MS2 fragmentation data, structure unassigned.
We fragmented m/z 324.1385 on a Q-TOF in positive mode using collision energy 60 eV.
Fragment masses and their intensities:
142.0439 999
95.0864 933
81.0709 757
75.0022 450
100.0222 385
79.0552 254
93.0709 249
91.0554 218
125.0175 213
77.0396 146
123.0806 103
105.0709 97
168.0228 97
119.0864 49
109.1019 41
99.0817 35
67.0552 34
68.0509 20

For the [M+H]+ case the neutral comes to 324.1385 - 1.0073 = 323.1312 Da.
Taking C15H21N3O3S from the 42 candidates at 10 ppm (+2.7 ppm error, RDBE 7).
Product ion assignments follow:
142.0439 C5H8N3S+, loss of C10H14O3
95.0864 C7H11+, loss of C8H11N3O3S
93.0709 C7H9+, loss of C8H13N3O3S
81.0709 C6H9+, loss of C9H13N3O3S
79.0552 C6H7+, loss of C9H15N3O3S
Fragment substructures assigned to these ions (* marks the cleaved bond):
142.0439 *Nc1nnc(C2CC2)s1
81.0709 *C1(*)CCCCC1
79.0552 *C1(*)CCCCC1
Structure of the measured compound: 2-(1-{[(5-cyclopropyl-1,3,4-thiadiazol-2-yl)carbamoyl]methyl}cyclohexyl)acetic acid, C15H21N3O3S, O=C(O)CC1(CC(=O)Nc2nnc(C3CC3)s2)CCCCC1.
